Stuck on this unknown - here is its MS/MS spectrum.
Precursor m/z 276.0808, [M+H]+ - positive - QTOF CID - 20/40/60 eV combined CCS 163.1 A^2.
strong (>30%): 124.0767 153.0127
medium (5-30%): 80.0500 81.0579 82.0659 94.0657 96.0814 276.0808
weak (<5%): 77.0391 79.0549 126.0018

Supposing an [M+H]+ ion, M works out to 276.0808 - 1.0073 = 275.0735 Da.
Elemental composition C13H13N3O2S (+2.5 ppm, RDBE 9), picked from 34 formulas within 10 ppm.
Proposed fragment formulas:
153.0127 C6H5N2OS+, loss of C7H9NO
124.0767 C7H10NO+, loss of C6H4N2OS
96.0814 C6H10N+, loss of C7H4N2O2S
94.0657 C6H8N+, loss of C7H6N2O2S
82.0659 C5H8N+, loss of C8H6N2O2S
81.0579 C5H7N+, loss of C8H7N2O2S
80.0500 C5H6N+, loss of C8H8N2O2S
Candidate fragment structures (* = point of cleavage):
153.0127 *n1cnc2ccsc2c1=O
124.0767 *Cc1ncc(C(C)C)o1
Structure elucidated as CC(C)c1cnc(Cn2cnc3ccsc3c2=O)o1; its formula is C13H13N3O2S.
